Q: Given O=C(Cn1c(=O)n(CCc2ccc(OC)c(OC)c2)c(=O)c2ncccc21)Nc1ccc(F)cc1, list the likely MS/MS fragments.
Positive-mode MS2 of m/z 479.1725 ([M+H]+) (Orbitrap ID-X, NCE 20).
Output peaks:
ABUNDANT: 165.091; 368.124; 479.172 | LESS ABUNDANT: 340.129
